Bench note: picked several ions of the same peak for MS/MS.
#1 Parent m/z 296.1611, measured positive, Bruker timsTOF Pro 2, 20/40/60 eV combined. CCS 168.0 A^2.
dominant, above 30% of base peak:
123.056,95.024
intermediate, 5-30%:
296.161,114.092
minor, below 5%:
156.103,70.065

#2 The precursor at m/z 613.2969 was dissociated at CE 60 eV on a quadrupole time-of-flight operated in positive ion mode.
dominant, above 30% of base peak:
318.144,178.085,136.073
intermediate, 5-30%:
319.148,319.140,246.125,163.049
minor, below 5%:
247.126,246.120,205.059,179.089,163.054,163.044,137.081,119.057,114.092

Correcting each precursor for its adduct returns 295.1538 from 296.1611 as [M+H]+, 295.1538 from 613.2969 as [2M+Na]+.
So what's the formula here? C14H21N3O4
Q: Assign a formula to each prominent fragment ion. from the [2M+Na]+ precursor, 318.144 C14H21N3NaO4+, 178.085 C8H13NNaO2+, 163.049 C8H7N2O2+, 136.073 C6H11NNaO+, 114.092 C6H12NO+
Canonical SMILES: CCn1cc(C(=O)N(CCC(=O)O)CC2CCCO2)cn1
